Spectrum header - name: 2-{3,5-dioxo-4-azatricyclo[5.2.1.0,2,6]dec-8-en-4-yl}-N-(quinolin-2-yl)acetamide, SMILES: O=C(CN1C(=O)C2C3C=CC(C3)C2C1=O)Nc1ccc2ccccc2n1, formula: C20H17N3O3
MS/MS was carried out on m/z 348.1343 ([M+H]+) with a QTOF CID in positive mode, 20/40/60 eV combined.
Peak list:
82.029[6]
110.024[41]
128.050[22]
145.077[53]
146.061[2]
157.077[12]
236.082[6]
264.077[4]
282.088[100]
348.136[25]
CCS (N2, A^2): 181.8
